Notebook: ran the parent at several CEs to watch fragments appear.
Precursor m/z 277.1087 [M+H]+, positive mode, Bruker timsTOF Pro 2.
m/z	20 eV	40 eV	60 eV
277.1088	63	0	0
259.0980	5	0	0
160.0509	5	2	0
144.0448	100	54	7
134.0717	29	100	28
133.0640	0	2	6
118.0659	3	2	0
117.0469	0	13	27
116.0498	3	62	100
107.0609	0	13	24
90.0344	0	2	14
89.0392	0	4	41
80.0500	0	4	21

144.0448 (C9H6NO+) dominates at low energy and 116.0498 (C8H6N+) at high energy.
1. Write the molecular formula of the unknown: C16H12N4O
2. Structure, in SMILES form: n1[nH]cc2ccc(NC(=O)c3cccc4cc[nH]c34)cc12
